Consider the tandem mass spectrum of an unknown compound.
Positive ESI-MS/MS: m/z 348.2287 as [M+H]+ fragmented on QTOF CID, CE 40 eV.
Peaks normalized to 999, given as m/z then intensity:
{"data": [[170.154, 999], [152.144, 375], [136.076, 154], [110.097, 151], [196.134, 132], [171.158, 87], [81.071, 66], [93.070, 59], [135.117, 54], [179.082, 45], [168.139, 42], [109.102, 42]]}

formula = C19H29N3O3
smiles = COc1ncccc1CCNC(=O)N1CCC(C2CCCCO2)CC1
